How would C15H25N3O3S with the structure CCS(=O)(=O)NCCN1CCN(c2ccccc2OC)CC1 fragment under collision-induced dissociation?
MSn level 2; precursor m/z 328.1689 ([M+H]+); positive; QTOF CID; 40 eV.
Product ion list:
84.082,0.13[C5H10N+]  118.066,0.22[C8H8N+]  120.045,0.45[C7H6NO+]  121.054,0.30[C7H7NO+]  136.043,0.41[C4H10NO2S+]  150.092,0.88[C9H12NO+]  162.092,0.15[C10H12NO+]  179.085,0.29  190.111,1.00[C11H14N2O+]  193.134,0.12[C11H17N2O+]  205.134,0.33[C12H17N2O+]  328.170,0.25[C15H26N3O3S+]
